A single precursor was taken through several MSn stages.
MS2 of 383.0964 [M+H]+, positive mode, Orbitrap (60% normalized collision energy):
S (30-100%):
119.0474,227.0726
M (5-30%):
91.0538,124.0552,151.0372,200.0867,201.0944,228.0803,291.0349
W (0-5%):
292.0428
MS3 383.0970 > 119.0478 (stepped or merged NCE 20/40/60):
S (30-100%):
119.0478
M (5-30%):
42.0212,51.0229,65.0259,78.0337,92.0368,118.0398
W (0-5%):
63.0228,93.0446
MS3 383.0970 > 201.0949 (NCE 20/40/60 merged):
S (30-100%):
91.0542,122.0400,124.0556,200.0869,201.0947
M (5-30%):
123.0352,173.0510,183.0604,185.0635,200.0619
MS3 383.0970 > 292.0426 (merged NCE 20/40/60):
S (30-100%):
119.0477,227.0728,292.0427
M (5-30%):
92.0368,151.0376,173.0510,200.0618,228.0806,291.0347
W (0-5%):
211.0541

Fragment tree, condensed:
C19H16FN4O2S+ -(C13H11FNO2S)-> C6H5N3+
C19H16FN4O2S+ -(C6H4N3O2S)-> C13H12FN+
Q: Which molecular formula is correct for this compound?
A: C19H15FN4O2S
Q: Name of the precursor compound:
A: N-BENZYL-N-(3-FLUOROPHENYL)-[1,2,4]TRIAZOLO[4,3-A]PYRIDINE-6-SULFONAMIDE
Q: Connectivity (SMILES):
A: O=S(=O)(c1ccc2nncn2c1)N(Cc1ccccc1)c1cccc(F)c1
